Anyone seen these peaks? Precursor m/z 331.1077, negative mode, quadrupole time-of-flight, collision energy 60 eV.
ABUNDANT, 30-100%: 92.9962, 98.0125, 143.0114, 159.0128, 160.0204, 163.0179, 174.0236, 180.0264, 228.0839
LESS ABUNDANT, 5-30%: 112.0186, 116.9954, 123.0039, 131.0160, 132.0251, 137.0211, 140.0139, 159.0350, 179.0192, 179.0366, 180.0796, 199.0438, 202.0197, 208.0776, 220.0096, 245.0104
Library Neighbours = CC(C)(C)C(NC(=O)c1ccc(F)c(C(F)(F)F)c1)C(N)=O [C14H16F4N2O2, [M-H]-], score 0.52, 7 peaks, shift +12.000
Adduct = [M-H]-
Neutral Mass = 332.1148
Formula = C15H16F4N2O2
Smiles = NC(=O)CN(C(=O)c1ccc(F)c(C(F)(F)F)c1)C1CCCC1
